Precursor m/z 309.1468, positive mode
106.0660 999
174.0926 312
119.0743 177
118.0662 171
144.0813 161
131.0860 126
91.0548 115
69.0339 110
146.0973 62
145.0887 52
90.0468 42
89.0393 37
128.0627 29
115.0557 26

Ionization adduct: [M+H]+. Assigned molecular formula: C16H16N6O. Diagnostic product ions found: 91.0548 = benzyl/tropylium. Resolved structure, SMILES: O=C1CCCN1c1ccc(CNc2ncnc3[nH]ncc23)cc1. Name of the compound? 1-{4-[({1H-pyrazolo[3,4-d]pyrimidin-4-yl}amino)methyl]phenyl}pyrrolidin-2-one. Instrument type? Bruker timsTOF Pro 2. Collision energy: 60 eV. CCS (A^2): 168.8.
